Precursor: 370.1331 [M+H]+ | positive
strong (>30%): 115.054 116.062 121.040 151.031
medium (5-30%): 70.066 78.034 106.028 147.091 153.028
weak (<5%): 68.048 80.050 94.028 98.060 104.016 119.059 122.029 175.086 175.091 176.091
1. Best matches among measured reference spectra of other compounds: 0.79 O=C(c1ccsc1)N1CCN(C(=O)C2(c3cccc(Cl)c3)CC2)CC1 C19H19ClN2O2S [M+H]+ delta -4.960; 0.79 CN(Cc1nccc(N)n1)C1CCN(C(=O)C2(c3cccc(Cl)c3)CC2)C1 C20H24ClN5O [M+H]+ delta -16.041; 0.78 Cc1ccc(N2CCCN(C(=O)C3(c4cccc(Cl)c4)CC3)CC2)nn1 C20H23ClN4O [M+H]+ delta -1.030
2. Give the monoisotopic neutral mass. 369.1244
3. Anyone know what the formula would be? C20H20ClN3O2
4. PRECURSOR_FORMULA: C20H21ClN3O2+
5. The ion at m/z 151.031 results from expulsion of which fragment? C11H13N3O2
6. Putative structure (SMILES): c12c(Cl)cccc1C(NC(=O)c1cccc(C(=O)N3CCCC3)n1)CC2
7. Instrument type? Bruker timsTOF Pro 2
8. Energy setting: 60 eV
9. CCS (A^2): 197.7
